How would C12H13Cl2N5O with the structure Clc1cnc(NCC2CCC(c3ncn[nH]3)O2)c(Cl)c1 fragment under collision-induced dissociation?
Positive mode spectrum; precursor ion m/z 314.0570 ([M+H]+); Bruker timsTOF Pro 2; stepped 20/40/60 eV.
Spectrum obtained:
80.050 -> 24 = C5H6N+, 96.056 -> 43 = C4H6N3+, 98.035 -> 124 = C3H4N3O+, 108.056 -> 161 = C5H6N3+, 109.980 -> 43 = C5HClN+, 122.072 -> 27 = C6H8N3+, 124.087 -> 52 = C6H10N3+, 134.072 -> 198 = C7H8N3+, 145.956 -> 114 = C5H2Cl2N+, 152.082 -> 165 = C7H10N3O+, 161.975 -> 47, 162.983 -> 63 = C5H5Cl2N2+, 165.022 -> 102 = C8H6ClN2+, 174.983 -> 175 = C6H5Cl2N2+, 186.983 -> 43 = C7H5Cl2N2+, 200.998 -> 205 = C8H7Cl2N2+, 227.014 -> 26 = C10H9Cl2N2+, 245.025 -> 171 = C10H11Cl2N2O+, 296.048 -> 36 = C12H12Cl2N5+, 314.057 -> 999 = C12H14Cl2N5O+
CCS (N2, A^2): 165.5
